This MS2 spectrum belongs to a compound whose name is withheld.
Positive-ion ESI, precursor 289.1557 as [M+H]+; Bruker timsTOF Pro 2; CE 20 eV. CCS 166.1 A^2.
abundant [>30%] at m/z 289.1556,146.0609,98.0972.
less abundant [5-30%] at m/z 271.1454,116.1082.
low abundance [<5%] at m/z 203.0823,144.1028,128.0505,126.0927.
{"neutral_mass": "288.1474", "precursor_ion": "C16H21N2O3+", "fragments": "271.1454 C16H19N2O2+; 146.0609 C9H8NO+; 116.1082 C6H14NO+; 98.0972 C6H12N+", "neutral_losses": "H2O (water) to 271.1454", "formula": "C16H20N2O3", "rdbe": "8", "groups": "amide, lactam, alcohol, benzene ring, piperidine", "smiles": "CC1CN(C(=O)C2CC(=O)Nc3ccccc32)CCC1O"}
